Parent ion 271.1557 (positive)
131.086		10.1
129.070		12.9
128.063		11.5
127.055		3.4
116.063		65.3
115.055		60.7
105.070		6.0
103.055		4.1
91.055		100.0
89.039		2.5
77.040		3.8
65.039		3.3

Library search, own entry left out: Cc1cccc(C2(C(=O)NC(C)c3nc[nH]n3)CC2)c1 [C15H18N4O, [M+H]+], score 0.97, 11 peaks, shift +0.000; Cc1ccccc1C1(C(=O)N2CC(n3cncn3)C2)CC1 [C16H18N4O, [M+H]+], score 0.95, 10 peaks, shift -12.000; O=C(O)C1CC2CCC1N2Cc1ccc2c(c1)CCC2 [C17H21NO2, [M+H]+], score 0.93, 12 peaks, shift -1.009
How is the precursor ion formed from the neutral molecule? [M+H]+
Possible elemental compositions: C15H18N4O (+1.3 ppm), C7H22N6O3S (+3.8 ppm), C10H24FN2O3P (-9.0 ppm); 16 CHNOPSFCl formulas within 10 ppm
Neutral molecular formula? C15H18N4O
Fragment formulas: 129.070 C10H9+; 128.063 C10H8+; 116.063 C9H8+; 115.055 C9H7+; 91.055 C7H7+
What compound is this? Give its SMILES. Cc1cccc(C2(C(=O)N(C)Cc3nnc[nH]3)CC2)c1
Instrument: Bruker timsTOF Pro 2
Collision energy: 60 eV
CCS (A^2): 164.9
